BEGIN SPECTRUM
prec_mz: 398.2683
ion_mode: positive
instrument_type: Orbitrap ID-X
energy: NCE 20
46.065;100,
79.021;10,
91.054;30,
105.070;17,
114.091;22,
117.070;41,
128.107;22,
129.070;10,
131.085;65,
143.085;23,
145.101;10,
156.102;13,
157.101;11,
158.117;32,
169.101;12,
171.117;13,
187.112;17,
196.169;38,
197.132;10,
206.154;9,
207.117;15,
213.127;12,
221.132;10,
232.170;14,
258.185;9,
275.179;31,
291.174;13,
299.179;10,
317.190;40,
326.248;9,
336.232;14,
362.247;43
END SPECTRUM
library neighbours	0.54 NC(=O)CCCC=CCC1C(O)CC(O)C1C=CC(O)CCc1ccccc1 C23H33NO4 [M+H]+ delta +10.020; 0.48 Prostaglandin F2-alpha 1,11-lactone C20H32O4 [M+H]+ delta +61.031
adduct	[M+H-H2O]+
formula	C25H37NO4
precursor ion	C25H36NO3+
fragments	362.247 C25H32NO+; 131.085 C10H11+; 46.065 C2H8N+
class	Fatty Acyls / Eicosanoids
smiles	CCNC(=O)CCCC=CCC1C(O)CC(O)C1C=CC(O)CCc1ccccc1
name	Bimatoprost
